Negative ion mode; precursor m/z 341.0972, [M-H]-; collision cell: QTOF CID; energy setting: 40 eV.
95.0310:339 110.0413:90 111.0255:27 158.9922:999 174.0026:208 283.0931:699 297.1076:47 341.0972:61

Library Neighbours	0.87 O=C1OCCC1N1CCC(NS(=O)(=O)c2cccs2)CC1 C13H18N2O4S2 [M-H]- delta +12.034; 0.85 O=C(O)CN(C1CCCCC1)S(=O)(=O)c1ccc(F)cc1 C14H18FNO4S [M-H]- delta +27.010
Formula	C15H19FN2O4S
Precursor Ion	C15H18FN2O4S-
Fragments	283.0931 C13H16FN2O2S-, 158.9922 C6H4FO2S-, 95.0310 C6H4F-
Rdbe	7
Smiles	O=C1OCCC1N1CCCC(NS(=O)(=O)c2cccc(F)c2)C1
Name	3-fluoro-N-[1-(2-oxooxolan-3-yl)piperidin-3-yl]benzene-1-sulfonamide
